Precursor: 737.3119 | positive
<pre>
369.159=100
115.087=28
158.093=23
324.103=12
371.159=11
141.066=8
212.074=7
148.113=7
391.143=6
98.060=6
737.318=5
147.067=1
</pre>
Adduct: [2M+H]+
Formula: C16H24N4O4S
Fragments: 369.159 C16H25N4O4S+; 158.093 C6H12N3O2+; 115.087 C5H11N2O+
Smiles: CC(NC(=O)NCC1CCC(=O)N1)c1ccc(S(=O)(=O)N(C)C)cc1
Name: 1-{1-[4-(dimethylsulfamoyl)phenyl]ethyl}-3-{[(2S)-5-oxopyrrolidin-2-yl]methyl}urea
Instrument: Bruker timsTOF Pro 2
Collision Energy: 20/40/60 eV combined
Ccs: 250.6
